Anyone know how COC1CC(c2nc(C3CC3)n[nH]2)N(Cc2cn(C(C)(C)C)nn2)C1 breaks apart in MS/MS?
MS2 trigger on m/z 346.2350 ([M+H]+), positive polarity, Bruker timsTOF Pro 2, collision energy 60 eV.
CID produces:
high (above 30% of base peak) | 110.0722 [C5H8N3+], 121.0771 [C7H9N2+], 136.0881 [C7H10N3+], 94.0660 [C6H8N+], 160.0883 [C9H10N3+], 82.0407 [C3H4N3+], 149.0836 [C7H9N4+]
mid (5-30%) | 86.0608 [C4H8NO+], 175.0987 [C9H11N4+], 134.0730 [C7H8N3+], 78.0347 [C5H4N+]
CCS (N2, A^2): 190.2
